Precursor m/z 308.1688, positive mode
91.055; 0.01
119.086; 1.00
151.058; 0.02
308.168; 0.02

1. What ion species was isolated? [M+H]+
2. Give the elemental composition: C17H25NO2S
3. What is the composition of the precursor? C17H26NO2S+
4. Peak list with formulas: 119.086 C9H11+
5. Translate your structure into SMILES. Cc1ccc(C)c(CS(=O)C(C)C(=O)NC2CCCC2)c1
6. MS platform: Bruker timsTOF Pro 2
7. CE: 20 eV
8. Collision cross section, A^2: 171.6
